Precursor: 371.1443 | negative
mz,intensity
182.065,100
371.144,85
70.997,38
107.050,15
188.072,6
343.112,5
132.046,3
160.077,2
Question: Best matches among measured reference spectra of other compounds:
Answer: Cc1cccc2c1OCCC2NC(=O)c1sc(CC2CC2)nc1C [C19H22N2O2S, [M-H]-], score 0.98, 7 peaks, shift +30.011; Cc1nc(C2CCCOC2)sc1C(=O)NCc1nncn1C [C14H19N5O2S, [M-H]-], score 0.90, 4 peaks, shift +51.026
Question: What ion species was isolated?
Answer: [M-H]-
Question: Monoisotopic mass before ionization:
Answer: 372.1508
Question: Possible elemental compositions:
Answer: C15H27F3N2OS2 (-0.3 ppm), C10H20ClF3N10 (+0.7 ppm), C20H24N2O3S (+2.2 ppm), C15H30FO5PS (-5.3 ppm), C16H20N8OS (+9.4 ppm); 96 CHNOPSFCl formulas within 10 ppm
Question: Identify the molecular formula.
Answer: C20H24N2O3S
Question: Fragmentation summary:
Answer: 343.112 C18H19N2O3S-, 188.072 C11H10NO2-, 182.065 C9H12NOS-, 107.050 C7H7O-
Question: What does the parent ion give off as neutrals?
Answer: C2H4 (ethylene) to 343.112
Question: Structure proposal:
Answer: Cc1cccc2c1OCCC2NC(=O)c1sc(C2CCCOC2)nc1C
Question: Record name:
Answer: 4-methyl-N-[(4R)-8-methyl-3,4-dihydro-2H-1-benzopyran-4-yl]-2-(oxan-3-yl)-1,3-thiazole-5-carboxamide
Question: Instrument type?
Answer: Bruker timsTOF Pro 2
Question: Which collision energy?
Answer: stepped 20/40/60 eV
Question: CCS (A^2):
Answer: 201.2
